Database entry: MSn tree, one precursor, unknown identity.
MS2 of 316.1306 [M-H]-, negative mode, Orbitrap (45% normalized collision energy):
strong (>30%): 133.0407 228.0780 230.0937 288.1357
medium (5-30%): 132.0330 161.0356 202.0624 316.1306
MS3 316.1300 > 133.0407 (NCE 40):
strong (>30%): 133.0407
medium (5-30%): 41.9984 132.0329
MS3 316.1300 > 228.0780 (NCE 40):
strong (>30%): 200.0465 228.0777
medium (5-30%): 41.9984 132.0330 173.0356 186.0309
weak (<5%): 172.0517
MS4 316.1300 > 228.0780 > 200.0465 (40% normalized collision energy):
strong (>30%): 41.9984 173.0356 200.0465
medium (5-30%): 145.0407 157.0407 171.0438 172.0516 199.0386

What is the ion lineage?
C16H18N3O4- -(C9H13NO3)-> C7H5N2O-
C16H18N3O4- -(C4H8O2)-> C12H10N3O2- -(C2H4)-> C10H6N3O2-
Q: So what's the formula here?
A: C16H19N3O4
Q: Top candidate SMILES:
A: C1CCC(C(C)(C)O)N1C(=O)c1ccc2[nH]c(=O)c(=O)[nH]c2c1
